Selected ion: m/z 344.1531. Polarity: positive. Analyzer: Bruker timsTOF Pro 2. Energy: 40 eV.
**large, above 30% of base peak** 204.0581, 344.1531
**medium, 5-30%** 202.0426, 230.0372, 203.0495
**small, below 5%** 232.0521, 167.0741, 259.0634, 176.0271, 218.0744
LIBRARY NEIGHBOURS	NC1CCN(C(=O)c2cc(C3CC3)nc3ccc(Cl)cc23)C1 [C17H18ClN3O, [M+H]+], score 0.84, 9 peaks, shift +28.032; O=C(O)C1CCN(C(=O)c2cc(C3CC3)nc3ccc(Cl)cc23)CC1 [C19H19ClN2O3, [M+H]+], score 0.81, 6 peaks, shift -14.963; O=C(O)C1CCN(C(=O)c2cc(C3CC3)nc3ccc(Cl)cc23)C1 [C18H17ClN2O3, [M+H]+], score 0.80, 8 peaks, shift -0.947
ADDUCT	[M+H]+
FORMULA	C19H22ClN3O
FRAGMENTS	259.0634 C14H12ClN2O+, 232.0521 C13H11ClNO+, 230.0372 C13H9ClNO+, 204.0581 C12H11ClN+, 202.0426 C12H9ClN+, 176.0271 C10H7ClN+, 167.0741 C12H9N+
RDBE	10
SMILES	CC1CC(N)CCN1C(=O)c1cc(C2CC2)nc2ccc(Cl)cc12
